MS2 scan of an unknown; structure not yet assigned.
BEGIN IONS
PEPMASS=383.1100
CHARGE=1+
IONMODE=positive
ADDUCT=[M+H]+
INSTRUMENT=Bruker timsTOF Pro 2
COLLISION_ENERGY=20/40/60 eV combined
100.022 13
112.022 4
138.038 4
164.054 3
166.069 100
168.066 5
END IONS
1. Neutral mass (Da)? 382.1021
2. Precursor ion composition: C17H23N2O4S2+
3. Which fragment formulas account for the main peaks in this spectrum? 166.069 C9H12NS+, 138.038 C7H8NS+, 112.022 C5H6NS+, 100.022 C4H6NS+
4. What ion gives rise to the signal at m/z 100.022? C4H6NS+
5. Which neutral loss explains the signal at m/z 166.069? C8H11NO4S
6. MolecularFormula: C17H22N2O4S2
7. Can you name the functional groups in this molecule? methoxy; sulfonamide; benzene ring; thiazole
8. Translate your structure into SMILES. C1CCCC1(NS(=O)(=O)c1ccc(OC)c(OC)c1)c1nc(C)cs1
